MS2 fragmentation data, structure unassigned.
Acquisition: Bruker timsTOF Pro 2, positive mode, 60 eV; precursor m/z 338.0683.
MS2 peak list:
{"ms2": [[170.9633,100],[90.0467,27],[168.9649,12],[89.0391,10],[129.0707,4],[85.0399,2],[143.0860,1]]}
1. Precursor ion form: [M+H]+
2. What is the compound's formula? C13H14F3NO4S
3. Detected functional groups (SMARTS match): carboxylic acid; sulfonamide; benzene ring; trifluoromethyl
4. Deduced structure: Cc1ccc(S(=O)(=O)NC2CC(C(=O)O)C2)cc1C(F)(F)F
5. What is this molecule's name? 3-[4-methyl-3-(trifluoromethyl)benzenesulfonamido]cyclobutane-1-carboxylic acid
